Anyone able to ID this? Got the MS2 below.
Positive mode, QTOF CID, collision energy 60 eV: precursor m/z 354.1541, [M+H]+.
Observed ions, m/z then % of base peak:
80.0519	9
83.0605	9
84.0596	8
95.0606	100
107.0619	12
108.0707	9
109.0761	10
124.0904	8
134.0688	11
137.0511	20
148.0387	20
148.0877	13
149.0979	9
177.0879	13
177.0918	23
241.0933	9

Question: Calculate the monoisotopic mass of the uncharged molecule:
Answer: 353.1463
Question: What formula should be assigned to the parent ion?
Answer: C16H19F3N5O+
Question: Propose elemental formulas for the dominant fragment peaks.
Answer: 241.0933 C12H12F3N2+, 137.0511 C7H6FN2+, 134.0688 C7H8N3+, 109.0761 C6H9N2+, 95.0606 C5H7N2+, 83.0605 C4H7N2+
Question: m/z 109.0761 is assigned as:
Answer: C6H9N2+
Question: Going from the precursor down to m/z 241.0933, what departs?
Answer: C4H7N3O
Question: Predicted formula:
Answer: C16H18F3N5O
Question: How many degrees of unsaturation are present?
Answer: 9
Question: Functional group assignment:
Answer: lactam; secondary amine; pyridine; pyrazole; trifluoromethyl
Question: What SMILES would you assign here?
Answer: Cn1cc(C2NC(=O)CCC2NCc2ncccc2C(F)(F)F)cn1
Question: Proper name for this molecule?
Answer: (5R,6S)-6-(1-methyl-1H-pyrazol-4-yl)-5-({[3-(trifluoromethyl)pyridin-2-yl]methyl}amino)piperidin-2-one
